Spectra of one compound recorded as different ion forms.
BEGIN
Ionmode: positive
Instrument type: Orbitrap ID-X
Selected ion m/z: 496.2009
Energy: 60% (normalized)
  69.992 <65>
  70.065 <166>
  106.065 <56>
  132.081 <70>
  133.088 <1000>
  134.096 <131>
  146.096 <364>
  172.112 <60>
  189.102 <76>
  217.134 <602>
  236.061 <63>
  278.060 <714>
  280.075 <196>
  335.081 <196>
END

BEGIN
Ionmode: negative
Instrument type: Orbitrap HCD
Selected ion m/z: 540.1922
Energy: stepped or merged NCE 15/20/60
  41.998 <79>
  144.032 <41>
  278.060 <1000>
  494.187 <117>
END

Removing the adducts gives 495.1936 from 496.2009 as [M+H]+, 495.1940 from 540.1922 as [M+HCOO]-.
Formula	C25H29N5O4S
Fragments	from the [M+H]+ precursor, 335.081 C14H15N4O4S+; 278.060 C12H12N3O3S+; 217.134 C13H17N2O+; 146.096 C10H12N+; 133.088 C9H11N+
Smiles	O=C(NCCCN1CCCc2ccccc21)c1nnc(-c2ccc(S(=O)(=O)N3CCCC3)cc2)o1
